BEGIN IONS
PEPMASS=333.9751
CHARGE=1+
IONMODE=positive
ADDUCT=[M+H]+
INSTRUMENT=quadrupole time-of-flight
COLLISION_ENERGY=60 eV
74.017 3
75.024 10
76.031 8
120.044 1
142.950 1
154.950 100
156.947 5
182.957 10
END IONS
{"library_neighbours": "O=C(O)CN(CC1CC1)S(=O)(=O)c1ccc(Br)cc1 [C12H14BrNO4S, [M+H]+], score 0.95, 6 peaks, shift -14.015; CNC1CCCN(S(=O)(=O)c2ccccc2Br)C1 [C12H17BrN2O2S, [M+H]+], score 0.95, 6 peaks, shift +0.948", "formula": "C11H12BrNO4S", "fragments": "154.950 C6H4Br+, 76.031 C6H4+, 75.024 C6H3+", "smiles": "C1CN(S(=O)(=O)c2ccccc2Br)CC1C(=O)O"}
